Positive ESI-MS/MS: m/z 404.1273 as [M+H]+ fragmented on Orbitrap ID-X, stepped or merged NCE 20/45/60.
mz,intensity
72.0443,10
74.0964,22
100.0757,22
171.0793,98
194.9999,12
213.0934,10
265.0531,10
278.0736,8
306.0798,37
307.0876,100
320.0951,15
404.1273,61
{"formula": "C22H18ClN5O", "smiles": "Cc1nnc(CC2C=C(c3ccc(Cl)cc3)c3ccccc3-n3c(C)nnc32)o1", "name": "BET-BAY 002"}
